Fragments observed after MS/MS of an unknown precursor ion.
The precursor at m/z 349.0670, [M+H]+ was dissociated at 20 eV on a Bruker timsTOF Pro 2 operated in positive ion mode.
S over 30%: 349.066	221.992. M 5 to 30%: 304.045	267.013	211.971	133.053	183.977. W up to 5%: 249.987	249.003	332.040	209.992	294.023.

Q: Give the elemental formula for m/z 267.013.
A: C11H12BrN2O+
Q: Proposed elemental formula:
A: C15H17BrN4O
Q: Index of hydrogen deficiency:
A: 9
Q: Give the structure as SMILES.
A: Cc1cnn(C2CN(C(C(N)=O)c3ccc(Br)cc3)C2)c1
